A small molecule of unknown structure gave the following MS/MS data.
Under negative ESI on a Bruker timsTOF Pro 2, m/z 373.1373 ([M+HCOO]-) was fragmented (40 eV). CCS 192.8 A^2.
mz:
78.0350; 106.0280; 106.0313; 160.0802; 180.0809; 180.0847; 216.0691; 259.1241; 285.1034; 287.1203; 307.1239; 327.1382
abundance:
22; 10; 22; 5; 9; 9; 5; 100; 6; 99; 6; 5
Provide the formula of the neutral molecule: C16H19F3N2O2
What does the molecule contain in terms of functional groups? amide, aniline nitrogen, benzene ring, morpholine, aryl fluoride
Tentative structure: O=C(NCC1CC(F)(F)C1)c1ccc(N2CCOCC2)c(F)c1
